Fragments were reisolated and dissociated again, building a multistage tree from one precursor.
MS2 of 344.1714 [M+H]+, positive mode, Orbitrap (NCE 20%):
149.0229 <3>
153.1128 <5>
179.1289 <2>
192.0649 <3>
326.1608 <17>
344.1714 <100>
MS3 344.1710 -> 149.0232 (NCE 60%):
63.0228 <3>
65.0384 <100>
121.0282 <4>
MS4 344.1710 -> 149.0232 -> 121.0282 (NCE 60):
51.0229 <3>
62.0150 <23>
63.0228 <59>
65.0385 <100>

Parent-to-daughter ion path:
C17H22N5O3+ -(C9H17N5)-> C8H5O3+ -(CO)-> C7H5O2+
Predicted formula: C17H21N5O3
Putative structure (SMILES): CCNc1cc(NCCNC(=O)c2ccc3c(c2)OCO3)nc(C)n1
